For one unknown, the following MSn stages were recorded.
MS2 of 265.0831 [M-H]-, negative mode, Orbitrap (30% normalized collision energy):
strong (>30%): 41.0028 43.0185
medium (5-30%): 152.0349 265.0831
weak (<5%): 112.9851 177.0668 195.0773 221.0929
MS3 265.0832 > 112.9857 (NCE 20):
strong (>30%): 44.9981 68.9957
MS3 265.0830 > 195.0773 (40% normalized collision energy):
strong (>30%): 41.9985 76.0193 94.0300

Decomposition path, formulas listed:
C12H13N2O5- -(C3H2O2)-> C9H11N2O3-
Formula: C12H14N2O5
Smiles: COc1ccc(C(=O)N2CCOC(C(=O)O)C2)cn1
